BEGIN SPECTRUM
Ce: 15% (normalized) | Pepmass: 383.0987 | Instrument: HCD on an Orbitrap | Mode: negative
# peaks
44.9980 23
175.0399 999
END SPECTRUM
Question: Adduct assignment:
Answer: [M+HCOO]-
Question: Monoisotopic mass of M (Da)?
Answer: 338.1002
Question: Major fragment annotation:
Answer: 175.0399 C10H7O3-
Question: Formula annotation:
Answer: C16H18O8
Question: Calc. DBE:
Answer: 8
Question: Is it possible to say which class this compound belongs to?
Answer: Coumarins and derivatives / Coumarin glycosides
Question: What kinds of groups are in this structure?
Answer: alcohol, glycoside, benzene ring
Question: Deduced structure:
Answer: Cc1cccc2oc(=O)cc(OC3OC(CO)C(O)C(O)C3O)c12
Question: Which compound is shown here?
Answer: Gerberinside
